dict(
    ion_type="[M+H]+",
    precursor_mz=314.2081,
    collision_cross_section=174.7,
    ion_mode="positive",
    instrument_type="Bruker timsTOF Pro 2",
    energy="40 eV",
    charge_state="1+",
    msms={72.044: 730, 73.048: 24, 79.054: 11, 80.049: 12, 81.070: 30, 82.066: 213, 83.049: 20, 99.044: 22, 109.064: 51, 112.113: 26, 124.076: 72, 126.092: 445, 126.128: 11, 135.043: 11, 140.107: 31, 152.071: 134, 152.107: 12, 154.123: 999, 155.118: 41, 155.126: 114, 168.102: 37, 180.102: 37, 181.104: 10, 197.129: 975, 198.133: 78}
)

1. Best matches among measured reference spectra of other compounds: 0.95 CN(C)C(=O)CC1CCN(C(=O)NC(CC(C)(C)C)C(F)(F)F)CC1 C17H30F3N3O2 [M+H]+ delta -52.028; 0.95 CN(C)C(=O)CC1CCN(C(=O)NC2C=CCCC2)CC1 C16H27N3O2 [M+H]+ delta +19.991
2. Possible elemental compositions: C15H27N3O4 (+2.1 ppm), C14H30F2NO2P (+8.3 ppm), C10H25F2N7O2 (-9.4 ppm), C13H26F3N3O2 (+9.9 ppm); 15 CHNOPSFCl formulas within 10 ppm
3. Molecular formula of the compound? C15H27N3O4
4. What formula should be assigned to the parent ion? C15H28N3O4+
5. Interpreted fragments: 197.129 C10H17N2O2+, 154.123 C9H16NO+, 126.092 C7H12NO+, 82.066 C5H8N+, 72.044 C3H6NO+
6. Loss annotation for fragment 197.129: C5H11NO2
7. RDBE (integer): 4
8. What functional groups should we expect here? amide; urea; piperidine
9. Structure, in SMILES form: CN(C)C(=O)CC1CCN(C(=O)NCC2COCCO2)CC1
